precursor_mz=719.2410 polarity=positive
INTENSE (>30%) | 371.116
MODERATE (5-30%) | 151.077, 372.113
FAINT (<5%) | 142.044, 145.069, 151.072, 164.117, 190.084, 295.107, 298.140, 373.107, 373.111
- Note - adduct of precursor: [2M+Na]+
- Uncharged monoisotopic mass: 348.1256
- From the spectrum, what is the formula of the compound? C16H20N4O3S
- Assign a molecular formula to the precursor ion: C32H40N8NaO6S2+
- Write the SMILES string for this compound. COc1ccc(CNC(=O)CSc2nc(C)cc(N)n2)cc1OC
- Identify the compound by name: 2-[(4-amino-6-methylpyrimidin-2-yl)sulfanyl]-N-[(3,4-dimethoxyphenyl)methyl]acetamide
- Instrument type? Bruker timsTOF Pro 2
- Collision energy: 60 eV
- CCS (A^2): 253.6
